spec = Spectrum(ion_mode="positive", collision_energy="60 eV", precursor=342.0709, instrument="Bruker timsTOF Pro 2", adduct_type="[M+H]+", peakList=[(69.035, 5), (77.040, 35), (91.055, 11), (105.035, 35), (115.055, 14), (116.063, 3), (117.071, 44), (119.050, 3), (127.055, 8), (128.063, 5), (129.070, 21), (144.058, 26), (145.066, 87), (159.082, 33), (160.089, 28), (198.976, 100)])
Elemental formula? C15H20BrNO3
Report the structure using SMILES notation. c1(Br)cc(CC(CO)CNC(=O)C2CC2)ccc1OC
